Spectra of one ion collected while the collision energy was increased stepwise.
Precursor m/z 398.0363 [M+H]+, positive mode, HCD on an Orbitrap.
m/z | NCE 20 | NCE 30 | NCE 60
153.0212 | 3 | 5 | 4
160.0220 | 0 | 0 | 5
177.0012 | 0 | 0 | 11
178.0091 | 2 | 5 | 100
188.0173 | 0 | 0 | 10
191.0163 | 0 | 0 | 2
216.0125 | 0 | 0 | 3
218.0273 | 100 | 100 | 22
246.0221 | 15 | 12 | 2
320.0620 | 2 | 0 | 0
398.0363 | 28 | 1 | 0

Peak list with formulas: 218.0273 C11H8NO2S+. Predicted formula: C19H12ClN3O3S. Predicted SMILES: Clc1ccccc1-c1noc(Cc2nc(-c3ccc4c(c3)OCO4)cs2)n1.
